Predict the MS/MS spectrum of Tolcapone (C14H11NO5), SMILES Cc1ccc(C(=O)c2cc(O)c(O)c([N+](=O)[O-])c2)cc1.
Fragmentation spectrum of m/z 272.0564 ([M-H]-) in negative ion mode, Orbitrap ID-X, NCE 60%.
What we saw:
115.0548 [20.1]; 141.0704 [33.8]; 159.0445 [12.0]; 169.0653 [57.4] <C12H9O->; 181.0652 [100.0] <C13H9O->;
182.0603 [60.7]; 197.0602 [21.6] <C13H9O2->; 224.0473 [17.7] <C14H8O3->; 225.0551 [18.5] <C14H9O3->; 241.0498 [8.8] <C14H9O4->
